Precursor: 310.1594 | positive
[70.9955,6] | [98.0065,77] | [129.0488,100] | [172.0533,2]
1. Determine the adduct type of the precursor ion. [M+H]+
2. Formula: C15H23N3O2S
3. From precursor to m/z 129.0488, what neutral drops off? C10H15NO2
4. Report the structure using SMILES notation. CN(Cc1cscn1)C(=O)NC1CCOC2(CCCC2)C1
5. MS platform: Bruker timsTOF Pro 2
6. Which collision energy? 20/40/60 eV combined
7. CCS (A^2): 177.8
